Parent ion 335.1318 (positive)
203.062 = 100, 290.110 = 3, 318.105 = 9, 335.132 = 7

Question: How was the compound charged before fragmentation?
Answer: [M+H]+
Question: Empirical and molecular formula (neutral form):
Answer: C16H16F2N4O2
Question: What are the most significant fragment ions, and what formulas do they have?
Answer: 318.105 C16H14F2N3O2+
Question: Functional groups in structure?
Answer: amide, benzene ring, pyrrolidine, pyrazole, aryl fluoride
Question: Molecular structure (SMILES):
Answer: Cc1c(C(=O)N2CC(F)CC2C(N)=O)cnn1-c1ccccc1F
Question: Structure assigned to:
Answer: (2S,4R)-4-fluoro-1-[1-(2-fluorophenyl)-5-methyl-1H-pyrazole-4-carbonyl]pyrrolidine-2-carboxamide
Question: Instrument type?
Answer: Bruker timsTOF Pro 2
Question: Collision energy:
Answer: 20 eV
Question: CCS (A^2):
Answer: 250.1
